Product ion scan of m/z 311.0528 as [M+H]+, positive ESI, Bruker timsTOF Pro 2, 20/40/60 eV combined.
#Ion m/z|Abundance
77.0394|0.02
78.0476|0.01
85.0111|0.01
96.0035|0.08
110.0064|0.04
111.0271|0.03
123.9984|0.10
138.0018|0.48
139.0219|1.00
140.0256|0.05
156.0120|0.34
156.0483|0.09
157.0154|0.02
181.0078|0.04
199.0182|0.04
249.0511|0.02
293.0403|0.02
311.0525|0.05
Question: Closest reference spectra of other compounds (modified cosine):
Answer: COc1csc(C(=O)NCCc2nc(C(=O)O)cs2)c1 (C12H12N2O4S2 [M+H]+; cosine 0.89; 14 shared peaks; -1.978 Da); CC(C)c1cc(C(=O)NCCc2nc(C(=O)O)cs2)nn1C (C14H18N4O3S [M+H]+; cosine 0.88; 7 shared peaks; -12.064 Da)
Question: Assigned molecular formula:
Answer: C13H14N2O3S2
Question: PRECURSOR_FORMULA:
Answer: C13H15N2O3S2+
Question: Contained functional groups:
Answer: carboxylic acid; amide; thiophene; thiazole
Question: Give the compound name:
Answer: 2-{2-[(5-ethylthiophen-2-yl)formamido]ethyl}-1,3-thiazole-4-carboxylic acid
Question: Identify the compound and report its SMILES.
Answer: CCc1ccc(C(=O)NCCc2nc(C(=O)O)cs2)s1
